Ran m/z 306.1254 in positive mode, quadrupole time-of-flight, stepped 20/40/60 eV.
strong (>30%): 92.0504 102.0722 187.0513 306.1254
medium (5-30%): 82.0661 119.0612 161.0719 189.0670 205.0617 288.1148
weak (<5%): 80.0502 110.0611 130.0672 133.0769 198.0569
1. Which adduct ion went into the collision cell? [M+H]+
2. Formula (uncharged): C15H16FN3O3
3. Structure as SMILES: Cc1ccn2c(=O)c(C(=O)N3CC(F)CC3CO)cnc2c1
